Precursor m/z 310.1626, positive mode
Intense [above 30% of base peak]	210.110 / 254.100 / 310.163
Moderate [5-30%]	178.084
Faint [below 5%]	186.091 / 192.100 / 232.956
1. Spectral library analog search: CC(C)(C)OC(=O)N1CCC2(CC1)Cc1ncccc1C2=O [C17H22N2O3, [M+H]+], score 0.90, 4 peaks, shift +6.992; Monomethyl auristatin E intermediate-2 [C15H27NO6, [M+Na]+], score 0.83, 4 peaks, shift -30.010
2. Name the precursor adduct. [M+Na]+
3. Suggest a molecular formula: C14H25NO5
4. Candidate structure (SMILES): COC(=O)C(C)C(O)C1CCCN1C(=O)OC(C)(C)C
5. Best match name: N-Boc-dolaproine-methyl
6. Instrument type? Orbitrap ID-X
7. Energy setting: 20% (normalized)
